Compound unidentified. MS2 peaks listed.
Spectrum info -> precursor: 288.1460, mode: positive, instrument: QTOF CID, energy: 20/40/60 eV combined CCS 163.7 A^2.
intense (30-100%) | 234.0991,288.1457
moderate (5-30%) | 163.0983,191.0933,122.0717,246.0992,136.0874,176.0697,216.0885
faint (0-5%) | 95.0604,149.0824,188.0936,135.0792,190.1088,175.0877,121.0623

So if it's [M+H]+, the molecule itself is 288.1460 - 1.0073 = 287.1387 Da.
18 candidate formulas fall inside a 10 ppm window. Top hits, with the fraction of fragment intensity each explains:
C14H17N5O2 +1.7 ppm, 100%
C14H25NOS2 +3.4 ppm, 92%
C12H22N3O3P -4.0 ppm, 95%
C13H22ClN3O2 -4.6 ppm, 95%
C9H18ClN9 +4.7 ppm, 97%
Fragment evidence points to C14H17N5O2; deviation +1.7 ppm, 9 rings plus double bonds.
Major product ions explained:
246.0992 C11H12N5O2+, loss of C3H6
234.0991 C10H12N5O2+, loss of C4H6
216.0885 C10H10N5O+, loss of C4H8O
190.1088 C9H12N5+, loss of C5H6O2
188.0936 C9H10N5+, loss of C5H8O2
Best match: CC=CCn1c(=O)c2c(nc3n(C)c(C)cn23)n(C)c1=O [C14H17N5O2]
